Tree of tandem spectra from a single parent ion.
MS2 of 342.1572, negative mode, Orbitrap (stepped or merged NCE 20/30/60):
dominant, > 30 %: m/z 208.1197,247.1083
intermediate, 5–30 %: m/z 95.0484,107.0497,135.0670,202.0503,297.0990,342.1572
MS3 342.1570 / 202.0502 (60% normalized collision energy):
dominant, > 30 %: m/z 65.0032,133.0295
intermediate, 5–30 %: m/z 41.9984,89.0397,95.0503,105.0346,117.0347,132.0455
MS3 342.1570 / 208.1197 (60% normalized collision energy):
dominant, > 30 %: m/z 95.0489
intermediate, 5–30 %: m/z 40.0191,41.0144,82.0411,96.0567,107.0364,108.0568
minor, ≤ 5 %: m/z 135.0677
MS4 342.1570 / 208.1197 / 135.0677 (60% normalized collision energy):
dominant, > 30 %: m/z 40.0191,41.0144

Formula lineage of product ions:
C17H20N5O3-, minus C6H12N4 gives C11H8NO3-
C17H20N5O3-, minus C8H6O2 gives C9H14N5O-, minus C3H7NO gives C6H7N4-
adduct	[M-H]-
formula	C17H21N5O3
smiles	Cc1nnc2n1CC(C(=O)N(C)C)N(C(=O)Cc1cccc(O)c1)C2
